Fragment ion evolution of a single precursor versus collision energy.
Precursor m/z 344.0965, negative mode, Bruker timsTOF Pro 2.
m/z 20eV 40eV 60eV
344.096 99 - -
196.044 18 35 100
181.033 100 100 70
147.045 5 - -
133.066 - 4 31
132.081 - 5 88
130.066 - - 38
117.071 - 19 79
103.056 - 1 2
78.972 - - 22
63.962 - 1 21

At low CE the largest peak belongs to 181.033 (C9H9O2S-); by high CE, 196.044 (C9H10NO2S-) is largest.
Which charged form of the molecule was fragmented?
[M-H]-
Best-fit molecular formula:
C18H19NO4S
Q: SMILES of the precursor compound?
O=C(O)C(Cc1ccccc1)NS(=O)(=O)c1ccc2c(c1)CCC2
Chemical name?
(2R)-2-(2,3-dihydro-1H-indene-5-sulfonamido)-3-phenylpropanoic acid
